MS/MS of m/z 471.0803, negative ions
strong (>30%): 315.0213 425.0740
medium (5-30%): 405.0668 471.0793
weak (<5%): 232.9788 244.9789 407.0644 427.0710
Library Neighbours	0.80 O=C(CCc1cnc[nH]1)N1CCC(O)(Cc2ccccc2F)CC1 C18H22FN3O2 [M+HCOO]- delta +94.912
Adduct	[M+HCOO]-
Neutral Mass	426.0816
Candidate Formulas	C19H20ClFN2O4S (+1.1 ppm), C15H30Cl2FO2PS2 (+8.2 ppm), C17H21F3O5S2 (+9.0 ppm); 293 CHNOPSFCl formulas within 10 ppm
Formula	C19H20ClFN2O4S
Precursor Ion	C20H21ClFN2O6S-
Fragments	425.0740 C19H19ClFN2O4S-; 315.0213 C12H12ClN2O4S-; 244.9789 C8H6ClN2O3S-
Groups	amide; alcohol; sulfonamide; benzene ring; piperidine; aryl fluoride; aryl chloride
Smiles	NC(=O)c1cc(Cl)cc(S(=O)(=O)N2CCC(O)(Cc3ccccc3F)CC2)c1
Instrument	Bruker timsTOF Pro 2
Collision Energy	20 eV
Ccs	201.5
